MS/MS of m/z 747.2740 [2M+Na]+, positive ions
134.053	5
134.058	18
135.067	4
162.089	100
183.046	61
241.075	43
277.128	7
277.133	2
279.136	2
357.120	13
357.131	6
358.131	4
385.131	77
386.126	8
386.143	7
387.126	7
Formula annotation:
C17H22N4O3S
Formula, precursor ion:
C34H44N8NaO6S2+
Fragment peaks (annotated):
241.075 C9H13N4O2S+; 183.046 C7H12NaO2S+; 162.089 C8H13NNaO+; 135.067 C6H7N4+; 134.058 C6H9NNaO+
Structural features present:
amide, sulfone, benzene ring
Proposed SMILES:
CS(=O)(=O)C1CCCCC1NC(=O)Cn1cc(-c2ccccc2)nn1
Which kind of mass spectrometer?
Bruker timsTOF Pro 2
Which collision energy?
60 eV
Collision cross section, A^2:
258.3
